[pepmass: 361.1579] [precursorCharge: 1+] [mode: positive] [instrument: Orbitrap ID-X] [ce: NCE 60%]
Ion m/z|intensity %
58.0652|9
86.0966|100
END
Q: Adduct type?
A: [M+H]+
Q: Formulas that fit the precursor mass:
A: C19H24N2O3S (-0.4 ppm), C14H31Cl2N2O2P (+1.7 ppm), C12H18F6N6 (+2.5 ppm), C13H27Cl2FN4O2 (+3.1 ppm), C10H24N4O10 (+3.8 ppm); 44 CHNOPSFCl formulas within 5 ppm
Q: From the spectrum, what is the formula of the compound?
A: C19H24N2O3S
Q: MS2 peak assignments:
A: 86.0966 C5H12N+, 58.0652 C3H8N+
Q: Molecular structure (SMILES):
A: CCN(CC)CCC(=O)Nc1sc(-c2ccccc2)cc1C(=O)OC
